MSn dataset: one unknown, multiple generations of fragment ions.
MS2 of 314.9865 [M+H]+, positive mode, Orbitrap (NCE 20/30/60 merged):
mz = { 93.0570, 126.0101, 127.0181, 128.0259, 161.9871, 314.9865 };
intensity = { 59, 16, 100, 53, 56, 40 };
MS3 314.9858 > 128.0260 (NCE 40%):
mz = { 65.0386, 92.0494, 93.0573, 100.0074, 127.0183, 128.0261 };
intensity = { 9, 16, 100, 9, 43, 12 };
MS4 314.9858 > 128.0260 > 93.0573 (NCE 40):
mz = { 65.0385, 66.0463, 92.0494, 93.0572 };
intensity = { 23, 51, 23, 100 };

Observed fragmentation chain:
C13H10Cl3N2O+ -(C7H3Cl2NO)-> C6H7ClN+ -(Cl)-> C6H7N+
Q: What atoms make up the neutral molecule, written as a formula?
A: C13H9Cl3N2O
Q: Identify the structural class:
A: Halobenzenes
Q: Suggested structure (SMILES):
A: c1cc(NC(=O)Nc2ccc(Cl)c(Cl)c2)ccc1Cl
Q: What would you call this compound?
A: Triclocarban
